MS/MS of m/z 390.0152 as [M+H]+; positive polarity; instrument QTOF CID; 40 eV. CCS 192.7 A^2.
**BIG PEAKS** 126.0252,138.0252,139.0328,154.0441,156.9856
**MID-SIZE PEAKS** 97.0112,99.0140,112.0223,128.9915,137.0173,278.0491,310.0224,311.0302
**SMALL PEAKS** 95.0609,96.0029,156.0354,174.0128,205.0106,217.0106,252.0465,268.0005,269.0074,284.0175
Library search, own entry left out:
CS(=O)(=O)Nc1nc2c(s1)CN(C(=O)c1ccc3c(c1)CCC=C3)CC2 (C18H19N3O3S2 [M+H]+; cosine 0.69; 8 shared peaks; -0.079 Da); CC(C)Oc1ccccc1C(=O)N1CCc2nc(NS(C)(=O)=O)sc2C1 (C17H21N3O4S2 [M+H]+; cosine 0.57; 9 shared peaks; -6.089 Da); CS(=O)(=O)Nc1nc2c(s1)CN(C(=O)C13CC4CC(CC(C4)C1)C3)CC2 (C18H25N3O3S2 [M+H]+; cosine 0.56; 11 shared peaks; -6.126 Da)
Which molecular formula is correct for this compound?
C14H13ClFN3O3S2
Compound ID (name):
N-[5-(3-chloro-4-fluorobenzoyl)-4H,5H,6H,7H-[1,3]thiazolo[5,4-c]pyridin-2-yl]methanesulfonamide
Structure, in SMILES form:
CS(=O)(=O)Nc1nc2c(s1)CN(C(=O)c1ccc(F)c(Cl)c1)CC2
